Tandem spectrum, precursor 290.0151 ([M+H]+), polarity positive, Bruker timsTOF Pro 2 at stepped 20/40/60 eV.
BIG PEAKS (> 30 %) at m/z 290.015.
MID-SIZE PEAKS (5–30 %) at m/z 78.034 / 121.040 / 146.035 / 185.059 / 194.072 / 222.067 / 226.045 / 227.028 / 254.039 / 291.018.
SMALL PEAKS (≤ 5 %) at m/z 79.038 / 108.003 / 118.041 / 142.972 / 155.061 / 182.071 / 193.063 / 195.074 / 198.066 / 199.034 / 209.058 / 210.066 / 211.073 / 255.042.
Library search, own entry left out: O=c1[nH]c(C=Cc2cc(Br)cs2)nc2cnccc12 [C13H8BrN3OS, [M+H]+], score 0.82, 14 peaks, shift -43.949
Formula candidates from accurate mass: C13H8ClN3OS (+0.6 ppm), C9H6F2N3O4P (+4.9 ppm), C12H13Cl2NOS (-5.8 ppm), C14H6F2NO2P (-9.0 ppm); 49 CHNOPSFCl formulas within 10 ppm
Molecular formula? C13H8ClN3OS
Which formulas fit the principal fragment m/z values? 254.039 C13H8N3OS+, 226.045 C12H8N3S+, 146.035 C7H4N3O+
DBE: 11
SMILES: O=c1[nH]c(C=Cc2ccc(Cl)s2)nc2cnccc12
